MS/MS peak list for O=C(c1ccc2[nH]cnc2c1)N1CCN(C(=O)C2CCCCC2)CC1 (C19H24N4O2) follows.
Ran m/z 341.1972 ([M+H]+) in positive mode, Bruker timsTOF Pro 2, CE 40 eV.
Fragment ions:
strong (>30%): 145.0403 [C8H5N2O+]
medium (5-30%): 83.0856 [C6H11+] 117.0450 [C7H5N2+] 231.1242 [C12H15N4O+]
CCS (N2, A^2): 192.5
